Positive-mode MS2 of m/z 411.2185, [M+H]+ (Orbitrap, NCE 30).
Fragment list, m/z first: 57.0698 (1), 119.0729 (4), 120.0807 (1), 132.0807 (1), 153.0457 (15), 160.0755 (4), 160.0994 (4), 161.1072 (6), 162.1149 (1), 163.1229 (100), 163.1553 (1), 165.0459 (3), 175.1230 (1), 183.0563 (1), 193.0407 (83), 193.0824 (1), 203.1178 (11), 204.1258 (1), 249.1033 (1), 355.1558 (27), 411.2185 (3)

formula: C23H27FN4O2
precursor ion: C23H28FN4O2+
smiles: C1CN(c2ccccc2)CCN1C(=O)Cn1c2cc(F)ccc2c(=O)n1C(C)(C)C
name: 2-TERT-BUTYL-6-FLUORO-1-[2-OXO-2-(4-PHENYLPIPERAZIN-1-YL)ETHYL]-2,3-DIHYDRO-1H-INDAZOL-3-ONE
